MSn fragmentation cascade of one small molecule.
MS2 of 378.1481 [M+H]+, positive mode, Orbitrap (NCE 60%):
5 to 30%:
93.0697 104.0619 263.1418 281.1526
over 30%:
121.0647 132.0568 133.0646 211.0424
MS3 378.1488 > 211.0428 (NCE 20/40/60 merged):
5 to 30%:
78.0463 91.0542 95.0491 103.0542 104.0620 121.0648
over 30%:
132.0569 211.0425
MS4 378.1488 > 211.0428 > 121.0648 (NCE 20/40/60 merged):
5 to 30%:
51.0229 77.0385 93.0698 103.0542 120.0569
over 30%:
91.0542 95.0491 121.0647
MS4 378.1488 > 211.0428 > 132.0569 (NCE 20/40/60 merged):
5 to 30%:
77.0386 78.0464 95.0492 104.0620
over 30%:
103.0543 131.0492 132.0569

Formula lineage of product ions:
C18H24N3O4S+ -(C8H13N3O)-> C10H11O3S+ -(CH3O2S)-> C9H8O+
Formula: C18H23N3O4S. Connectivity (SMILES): C(=O)(Nc1cc(C2CCOCC2)[nH]n1)c1cc(S(C)(=O)=O)ccc1CC.
